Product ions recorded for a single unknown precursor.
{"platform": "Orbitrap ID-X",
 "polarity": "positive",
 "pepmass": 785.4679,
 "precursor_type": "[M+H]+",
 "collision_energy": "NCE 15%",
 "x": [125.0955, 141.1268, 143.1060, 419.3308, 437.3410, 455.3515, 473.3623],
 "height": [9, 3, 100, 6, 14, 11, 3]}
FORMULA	C41H68O14
SMILES	O1C(C(C)(C)O)CCC1(C)C1C(O)CC2(C)C3CC(OC4OC(CO)C(O)C(O)C4O)C4C(C)(C)C(OC5OCC(O)C(O)C5O)CCC45CC35CCC12C
NAME	Astragaloside IV
MAIN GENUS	Astragalus
